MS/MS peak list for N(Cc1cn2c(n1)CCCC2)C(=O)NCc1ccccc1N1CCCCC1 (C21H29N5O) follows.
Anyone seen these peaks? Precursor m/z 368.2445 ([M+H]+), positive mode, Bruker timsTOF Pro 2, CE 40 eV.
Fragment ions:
174.1282 999 C12H16N+
135.0920 901 C8H11N2+
178.0980 314 C9H12N3O+
217.1341 219 C13H17N2O+
146.0968 48 C10H12N+
Collision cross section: 191.8
